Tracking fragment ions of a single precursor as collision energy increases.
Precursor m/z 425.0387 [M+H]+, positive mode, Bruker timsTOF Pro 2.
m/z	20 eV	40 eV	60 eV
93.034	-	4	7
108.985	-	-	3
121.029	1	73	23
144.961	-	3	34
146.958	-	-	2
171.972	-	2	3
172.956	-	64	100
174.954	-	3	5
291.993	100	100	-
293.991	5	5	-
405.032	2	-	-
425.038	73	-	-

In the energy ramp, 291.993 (C14H8Cl2NO2+) starts as the base peak and 172.956 (C7H3Cl2O+) ends as it.
- Fragment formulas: 291.993 C14H8Cl2NO2+, 172.956 C7H3Cl2O+
- Formula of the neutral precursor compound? C18H12Cl2F2N4O2
- Structure, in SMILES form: O=C(Nc1cnn(C(F)F)c1)c1ccc(NC(=O)c2cc(Cl)cc(Cl)c2)cc1
- Identified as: 3,5-dichloro-N-(4-{[1-(difluoromethyl)-1H-pyrazol-4-yl]carbamoyl}phenyl)benzamide
